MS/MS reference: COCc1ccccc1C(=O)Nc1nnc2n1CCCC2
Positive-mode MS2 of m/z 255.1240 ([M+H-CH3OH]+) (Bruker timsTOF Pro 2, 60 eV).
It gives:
77.039   0.40 C6H5+
78.047   0.04 C6H6+
89.039   0.38 C7H5+
90.047   0.55 C7H6+
91.055   0.14 C7H7+
103.042   0.05 C7H5N+
103.055   0.11 C8H7+
104.050   0.36 C7H6N+
116.050   0.66 C8H6N+
118.042   0.35 C6H4N3+
119.051   0.04 C8H7O+
130.066   0.05
132.045   1.00 C8H6NO+
134.062   0.16 C8H8NO+
146.060   0.04 C9H8NO+
157.077   0.04
159.055   0.04
186.092   0.04
214.088   0.08 C11H10N4O+
CCS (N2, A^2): 155.1
